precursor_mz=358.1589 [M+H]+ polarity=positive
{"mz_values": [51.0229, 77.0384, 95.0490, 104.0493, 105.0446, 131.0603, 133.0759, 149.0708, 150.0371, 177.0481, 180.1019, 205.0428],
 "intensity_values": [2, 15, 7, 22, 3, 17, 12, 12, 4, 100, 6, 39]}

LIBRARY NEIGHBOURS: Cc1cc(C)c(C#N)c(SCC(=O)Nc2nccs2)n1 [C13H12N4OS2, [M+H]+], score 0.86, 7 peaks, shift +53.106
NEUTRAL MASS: 357.1511
FORMULA: C19H23N3O2S
PRECURSOR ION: C19H24N3O2S+
FRAGMENTS: 205.0428 C10H9N2OS+, 180.1019 C10H14NO2+, 177.0481 C9H9N2S+, 150.0371 C8H8NS+, 133.0759 C8H9N2+, 131.0603 C8H7N2+, 104.0493 C7H6N+, 77.0384 C6H5+
GROUPS: ketone, methoxy, nitrile, thioether, pyridine
SMILES: COCCn1c(C)cc(C(=O)CSc2nc(C)cc(C)c2C#N)c1C
INSTRUMENT: Orbitrap ID-X, MSn scans merged into one pseudo-MS2
COLLISION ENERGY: stepped or merged NCE 20/30/40/60
